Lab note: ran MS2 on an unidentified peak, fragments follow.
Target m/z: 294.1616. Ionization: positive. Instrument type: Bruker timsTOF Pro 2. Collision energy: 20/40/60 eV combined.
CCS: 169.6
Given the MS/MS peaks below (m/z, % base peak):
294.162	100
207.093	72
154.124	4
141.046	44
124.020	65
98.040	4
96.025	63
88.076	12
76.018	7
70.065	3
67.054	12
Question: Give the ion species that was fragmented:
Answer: [M+H]+
Question: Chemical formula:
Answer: C15H20FN3O2
Question: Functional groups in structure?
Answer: amide, alcohol, tertiary amine, pyridine, pyrrolidine, aryl fluoride
Question: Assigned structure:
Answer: O=C(NC1CCCC1N1CCC(O)C1)c1cncc(F)c1
